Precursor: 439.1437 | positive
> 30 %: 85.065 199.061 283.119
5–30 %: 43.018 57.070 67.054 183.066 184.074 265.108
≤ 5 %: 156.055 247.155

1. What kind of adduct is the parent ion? [M+H]+
2. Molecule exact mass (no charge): 438.1362
3. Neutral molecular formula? C22H22N4O4S
4. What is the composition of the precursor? C22H23N4O4S+
5. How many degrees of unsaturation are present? 14
6. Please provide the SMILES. COc1ccc(S(=O)(=O)c2c(N)n(CC3CCCO3)c3nc4ccccc4nc23)cc1
7. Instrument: Orbitrap ID-X
8. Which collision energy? NCE 60%
